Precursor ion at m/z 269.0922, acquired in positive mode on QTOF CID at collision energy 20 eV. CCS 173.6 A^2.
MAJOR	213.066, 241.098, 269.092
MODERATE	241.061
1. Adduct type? [M+H-CH3OH]+
2. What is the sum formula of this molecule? C16H16N2O4
3. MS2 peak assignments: 241.098 C14H13N2O2+, 241.061 C13H9N2O3+, 213.066 C12H9N2O2+
4. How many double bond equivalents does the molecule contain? 10
5. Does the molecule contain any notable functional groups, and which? ester; amide; methoxy; benzene ring
6. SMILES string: COC(=O)c1ccccc1NC(=O)c1coc(C2CCC2)n1
